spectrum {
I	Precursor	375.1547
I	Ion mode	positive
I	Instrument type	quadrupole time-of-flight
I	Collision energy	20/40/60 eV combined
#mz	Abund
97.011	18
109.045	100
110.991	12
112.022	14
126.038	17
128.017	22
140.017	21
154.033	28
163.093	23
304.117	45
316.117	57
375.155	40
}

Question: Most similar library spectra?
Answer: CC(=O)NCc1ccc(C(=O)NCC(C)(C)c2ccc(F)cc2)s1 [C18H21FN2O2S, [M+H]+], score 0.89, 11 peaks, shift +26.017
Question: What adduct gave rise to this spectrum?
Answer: [M+H]+
Question: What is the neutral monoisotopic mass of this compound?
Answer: 374.1464
Question: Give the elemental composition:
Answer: C20H23FN2O2S
Question: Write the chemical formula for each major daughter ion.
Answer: 316.117 C18H19FNOS+, 304.117 C17H19FNOS+, 163.093 C11H12F+, 109.045 C7H6F+
Question: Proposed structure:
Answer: CC(=O)NCc1ccc(C(=O)NCC2(c3ccc(F)cc3)CCCC2)s1
Question: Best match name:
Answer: 5-(acetamidomethyl)-N-{[1-(4-fluorophenyl)cyclopentyl]methyl}thiophene-2-carboxamide
